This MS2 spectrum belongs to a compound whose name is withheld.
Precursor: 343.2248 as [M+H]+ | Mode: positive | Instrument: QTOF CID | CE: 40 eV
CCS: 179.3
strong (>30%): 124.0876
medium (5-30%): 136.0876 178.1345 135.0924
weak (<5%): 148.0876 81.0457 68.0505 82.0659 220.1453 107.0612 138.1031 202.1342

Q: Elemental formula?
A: C18H26N6O
Q: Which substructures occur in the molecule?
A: secondary amine; pyrazole
Q: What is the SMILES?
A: Cn1c(CNC2CCOC2c2ccnn2CC2CC2)nnc1C1CC1
